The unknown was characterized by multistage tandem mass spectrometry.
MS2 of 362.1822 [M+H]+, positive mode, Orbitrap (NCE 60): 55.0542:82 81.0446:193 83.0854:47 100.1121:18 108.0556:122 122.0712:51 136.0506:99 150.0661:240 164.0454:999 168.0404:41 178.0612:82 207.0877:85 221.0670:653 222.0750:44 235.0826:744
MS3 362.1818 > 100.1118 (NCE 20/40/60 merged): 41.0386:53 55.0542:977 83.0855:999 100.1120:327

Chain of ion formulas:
C17H24N5O4+ -(C11H10N4O4)-> C6H14N+
Question: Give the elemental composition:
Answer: C17H23N5O4
Question: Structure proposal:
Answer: Cn1c(=O)c2nc(CCC(=O)NC3CCCCC3)c(=O)[nH]c2n(C)c1=O
